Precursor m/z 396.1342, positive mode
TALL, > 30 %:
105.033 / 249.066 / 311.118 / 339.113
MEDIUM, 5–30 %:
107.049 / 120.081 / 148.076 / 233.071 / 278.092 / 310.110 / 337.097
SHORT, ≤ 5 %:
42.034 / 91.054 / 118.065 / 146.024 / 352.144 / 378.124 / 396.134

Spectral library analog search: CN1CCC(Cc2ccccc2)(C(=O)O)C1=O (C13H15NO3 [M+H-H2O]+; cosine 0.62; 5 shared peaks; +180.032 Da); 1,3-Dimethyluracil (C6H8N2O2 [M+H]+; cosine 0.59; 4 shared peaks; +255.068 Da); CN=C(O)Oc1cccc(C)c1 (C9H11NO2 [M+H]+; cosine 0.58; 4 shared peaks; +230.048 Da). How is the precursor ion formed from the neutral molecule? [M+H]+. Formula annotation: C24H17N3O3. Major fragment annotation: 339.113 C22H15N2O2+, 311.118 C21H15N2O+, 249.066 C15H9N2O2+, 148.076 C9H10NO+, 105.033 C7H5O+. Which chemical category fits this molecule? Pyrimidodiazepines. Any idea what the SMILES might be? CN1C(=O)c2ccccc2-n2c(nc3ccccc3c2=O)C12OC2c1ccccc1. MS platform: Orbitrap ID-X. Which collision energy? NCE 30.
